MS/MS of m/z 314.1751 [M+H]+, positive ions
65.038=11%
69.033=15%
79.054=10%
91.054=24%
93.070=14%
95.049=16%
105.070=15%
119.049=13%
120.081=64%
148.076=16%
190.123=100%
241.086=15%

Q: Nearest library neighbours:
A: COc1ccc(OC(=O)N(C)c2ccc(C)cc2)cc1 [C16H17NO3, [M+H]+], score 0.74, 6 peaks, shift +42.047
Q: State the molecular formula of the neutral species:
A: C19H23NO3
Q: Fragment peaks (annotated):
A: 190.123 C12H16NO+; 148.076 C9H10NO+; 120.081 C8H10N+; 105.070 C8H9+; 95.049 C6H7O+; 93.070 C7H9+; 91.054 C7H7+; 69.033 C4H5O+
Q: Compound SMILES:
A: COc1ccccc1OCCCC(=O)Nc1ccc(C)c(C)c1
Q: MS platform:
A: Orbitrap ID-X, MSn scans merged into one pseudo-MS2
Q: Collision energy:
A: stepped or merged NCE 15/20/30/40/60
